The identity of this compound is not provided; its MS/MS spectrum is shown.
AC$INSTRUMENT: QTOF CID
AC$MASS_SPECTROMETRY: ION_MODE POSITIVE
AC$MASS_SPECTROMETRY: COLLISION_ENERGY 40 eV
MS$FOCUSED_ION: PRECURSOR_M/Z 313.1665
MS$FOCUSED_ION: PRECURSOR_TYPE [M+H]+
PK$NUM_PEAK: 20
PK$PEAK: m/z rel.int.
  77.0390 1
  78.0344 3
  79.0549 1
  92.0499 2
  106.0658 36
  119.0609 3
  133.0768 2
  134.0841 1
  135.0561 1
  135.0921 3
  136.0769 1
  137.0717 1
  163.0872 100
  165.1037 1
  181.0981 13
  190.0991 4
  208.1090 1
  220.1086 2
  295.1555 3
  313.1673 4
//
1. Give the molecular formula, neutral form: C17H20N4O2
2. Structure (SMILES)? O=C(NCCc1cccnc1)c1cc(N2CCOCC2)ccn1
3. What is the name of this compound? 4-(morpholin-4-yl)-N-[2-(pyridin-3-yl)ethyl]pyridine-2-carboxamide
